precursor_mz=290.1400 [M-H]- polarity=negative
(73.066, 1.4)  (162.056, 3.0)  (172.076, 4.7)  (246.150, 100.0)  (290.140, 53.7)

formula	C16H21NO4
precursor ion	C16H20NO4-
neutral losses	CO2 (carbon dioxide) to 246.150
smiles	CC(C)COC1CCN(C(=O)c2ccc(C(=O)O)cc2)C1
name	4-[3-(2-methylpropoxy)pyrrolidine-1-carbonyl]benzoic acid
instrument	Bruker timsTOF Pro 2
collision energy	stepped 20/40/60 eV
ccs	185.8
